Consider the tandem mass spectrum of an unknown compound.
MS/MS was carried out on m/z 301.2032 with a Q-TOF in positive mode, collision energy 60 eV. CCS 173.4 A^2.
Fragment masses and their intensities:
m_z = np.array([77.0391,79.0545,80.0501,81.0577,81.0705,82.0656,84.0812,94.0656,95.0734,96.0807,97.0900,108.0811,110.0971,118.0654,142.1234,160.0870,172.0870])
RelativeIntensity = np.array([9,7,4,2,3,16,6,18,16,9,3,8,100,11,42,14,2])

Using [M+H]+, the arithmetic 301.2032 - 1.0073 gives 300.1959 Da for M.
With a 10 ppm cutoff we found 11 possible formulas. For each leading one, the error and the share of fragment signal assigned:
C14H25FN4O2 -0.8 ppm, 90%
C15H29N2O2P -2.5 ppm, 90%
C17H24N4O +3.0 ppm, 100%
C10H21FN10 +8.2 ppm, 94%
C14H28N4OS -8.2 ppm, 90%
Most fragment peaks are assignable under C17H24N4O, so it is kept (+3.0 ppm, RDBE 8).
Product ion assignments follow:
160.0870 C9H10N3+, loss of C8H15NO
142.1234 C8H16NO+, loss of C9H9N3
110.0971 C7H12N+, loss of C10H13N3O
108.0811 C7H10N+, loss of C10H15N3O
96.0807 C6H10N+, loss of C11H15N3O
95.0734 C6H9N+, loss of C11H16N3O
94.0656 C6H8N+, loss of C11H17N3O
82.0656 C5H8N+, loss of C12H17N3O
77.0391 C6H5+, loss of C11H20N4O; phenyl
Candidate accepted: COCC1CCCN(Cc2nnc(-c3ccccc3)n2C)C1, C17H24N4O.
Mirror-image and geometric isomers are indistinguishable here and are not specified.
